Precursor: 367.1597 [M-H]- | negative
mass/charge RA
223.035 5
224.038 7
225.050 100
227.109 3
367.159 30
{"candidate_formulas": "C20H24N4OS (-0.3 ppm), C14H26ClF5N2O (+4.3 ppm), C21H25N2O2P (+4.4 ppm), C23H20N4O (+8.9 ppm); 68 CHNOPSFCl formulas within 10 ppm", "formula": "C20H24N4OS", "precursor_ion": "C20H23N4OS-", "fragments": "225.050 C13H9N2S-, 223.035 C13H7N2S-", "smiles": "CCN(CC)CCNC(=O)c1cn(-c2ccccc2)nc1-c1cccs1", "instrument": "Bruker timsTOF Pro 2", "collision_energy": "20/40/60 eV combined", "ccs": "199.3"}
